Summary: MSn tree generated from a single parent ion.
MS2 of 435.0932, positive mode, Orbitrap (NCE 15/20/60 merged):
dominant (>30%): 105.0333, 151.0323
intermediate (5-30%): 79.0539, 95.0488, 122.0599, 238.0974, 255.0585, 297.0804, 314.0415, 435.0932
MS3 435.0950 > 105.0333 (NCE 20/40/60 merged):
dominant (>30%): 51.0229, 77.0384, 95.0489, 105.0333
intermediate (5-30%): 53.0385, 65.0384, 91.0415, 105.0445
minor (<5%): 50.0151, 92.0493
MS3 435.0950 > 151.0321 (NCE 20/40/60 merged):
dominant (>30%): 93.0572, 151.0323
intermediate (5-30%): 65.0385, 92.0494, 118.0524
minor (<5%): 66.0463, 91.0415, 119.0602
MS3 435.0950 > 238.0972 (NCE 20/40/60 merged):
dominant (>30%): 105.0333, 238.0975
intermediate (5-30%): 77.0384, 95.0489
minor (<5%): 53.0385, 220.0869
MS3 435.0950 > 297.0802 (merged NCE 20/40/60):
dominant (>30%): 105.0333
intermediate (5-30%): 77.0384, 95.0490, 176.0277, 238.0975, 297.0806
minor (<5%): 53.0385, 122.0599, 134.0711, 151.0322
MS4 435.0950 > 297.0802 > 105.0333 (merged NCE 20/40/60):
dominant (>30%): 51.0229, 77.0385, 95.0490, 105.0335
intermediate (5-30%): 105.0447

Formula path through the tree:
C22H19N4O2S2+ -(C15H14N4OS2)-> C7H5O+
C22H19N4O2S2+ -(C15H12N2O2S)-> C7H7N2S+
- So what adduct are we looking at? [M+H]+
- Elemental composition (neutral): C22H18N4O2S2
- Please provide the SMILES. N(C(=S)NC(=O)c1ccccc1)c1ccccc1NC(=S)NC(=O)c1ccccc1
